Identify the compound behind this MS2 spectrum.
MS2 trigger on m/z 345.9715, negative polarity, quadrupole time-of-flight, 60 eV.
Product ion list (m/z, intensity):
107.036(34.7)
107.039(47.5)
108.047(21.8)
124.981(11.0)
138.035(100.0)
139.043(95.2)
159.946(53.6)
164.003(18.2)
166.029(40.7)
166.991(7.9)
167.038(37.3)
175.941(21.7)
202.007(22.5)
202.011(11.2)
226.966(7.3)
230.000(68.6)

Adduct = [M-H]-
Neutral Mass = 346.9786
Formula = C13H11Cl2NO4S
Groups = phenol; methoxy; aniline nitrogen; sulfonamide; benzene ring; aryl chloride
Smiles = COc1c(S(=O)(=O)Nc2cccc(O)c2)ccc(Cl)c1Cl
